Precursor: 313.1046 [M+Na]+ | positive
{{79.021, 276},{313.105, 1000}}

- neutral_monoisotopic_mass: 290.1154
- What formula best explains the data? C16H18O5
- What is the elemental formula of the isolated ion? C16H18NaO5+
- Instrument: Orbitrap ID-X
- Which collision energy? NCE 30%
